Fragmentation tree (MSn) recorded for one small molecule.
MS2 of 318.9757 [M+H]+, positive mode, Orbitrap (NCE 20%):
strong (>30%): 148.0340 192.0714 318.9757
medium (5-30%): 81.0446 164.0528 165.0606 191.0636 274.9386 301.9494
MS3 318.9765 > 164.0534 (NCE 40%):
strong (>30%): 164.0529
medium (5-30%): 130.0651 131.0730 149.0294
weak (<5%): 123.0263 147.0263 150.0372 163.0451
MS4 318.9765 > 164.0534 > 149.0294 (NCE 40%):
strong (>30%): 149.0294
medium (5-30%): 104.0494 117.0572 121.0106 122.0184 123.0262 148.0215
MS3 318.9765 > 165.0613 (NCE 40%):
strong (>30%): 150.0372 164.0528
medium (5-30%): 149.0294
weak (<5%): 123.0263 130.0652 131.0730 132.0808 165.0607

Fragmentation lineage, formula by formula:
C10H12IN2S+ -(CH2IN)-> C9H10NS+ -(CH3)-> C8H7NS+
C10H12IN2S+ -(CHIN)-> C9H11NS+
1. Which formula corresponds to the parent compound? C10H11IN2S
2. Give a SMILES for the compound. Cc1sc(C)c(C2C=CNC=N2)c1I
